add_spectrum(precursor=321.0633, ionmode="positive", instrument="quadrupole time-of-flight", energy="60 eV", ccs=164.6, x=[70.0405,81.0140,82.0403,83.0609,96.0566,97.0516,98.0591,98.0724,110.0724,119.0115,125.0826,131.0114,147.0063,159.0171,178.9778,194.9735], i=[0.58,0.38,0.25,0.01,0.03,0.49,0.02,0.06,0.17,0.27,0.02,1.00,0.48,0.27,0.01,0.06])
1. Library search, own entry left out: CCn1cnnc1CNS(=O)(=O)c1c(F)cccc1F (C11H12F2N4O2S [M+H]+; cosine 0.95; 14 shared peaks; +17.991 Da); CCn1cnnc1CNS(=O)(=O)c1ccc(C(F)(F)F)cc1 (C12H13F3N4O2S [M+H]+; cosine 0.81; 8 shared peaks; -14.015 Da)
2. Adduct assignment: [M+H]+
3. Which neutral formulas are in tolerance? C11H11F3N4O2S (+1.7 ppm), C12H14ClFN2O5 (-4.7 ppm), C11H23Cl2O2PS (+8.4 ppm); 86 CHNOPSFCl formulas within 10 ppm
4. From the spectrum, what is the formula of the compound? C11H11F3N4O2S
5. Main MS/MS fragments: 194.9735 C6H2F3O2S+, 131.0114 C6H2F3+, 98.0724 C4H8N3+, 82.0403 C3H4N3+, 70.0405 C2H4N3+
6. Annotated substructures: sulfonamide; benzene ring; aryl fluoride
7. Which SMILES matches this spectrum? CCn1cnnc1CNS(=O)(=O)c1ccc(F)c(F)c1F
